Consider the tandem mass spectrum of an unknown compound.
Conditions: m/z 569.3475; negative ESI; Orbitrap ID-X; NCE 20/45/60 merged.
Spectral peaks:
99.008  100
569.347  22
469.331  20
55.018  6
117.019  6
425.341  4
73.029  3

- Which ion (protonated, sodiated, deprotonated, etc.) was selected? [M-H]-
- MONOISOTOPIC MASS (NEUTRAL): 570.3557
- Best-matching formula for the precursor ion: C34H49O7-
- Which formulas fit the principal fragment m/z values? 469.331 C30H45O4-, 425.341 C29H45O2-, 117.019 C4H5O4-, 99.008 C4H3O3-, 73.029 C3H5O2-, 55.018 C3H3O-
- What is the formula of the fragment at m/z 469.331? C30H45O4-
- Neutral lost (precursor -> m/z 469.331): C4H4O3
- Proposed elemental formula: C34H50O7
- RDBE: 10
- Name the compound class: Lipids and lipid-like molecules > Prenol lipids > Triterpenoids
- Which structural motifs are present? carboxylic acid; ester; ketone
- Chemical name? carbenoxolone
- Give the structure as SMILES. CC1(C(=O)O)CCC2(C)CCC3(C)C(=CC(=O)C4C5(C)CCC(OC(=O)CCC(=O)O)C(C)(C)C5CCC43C)C2C1
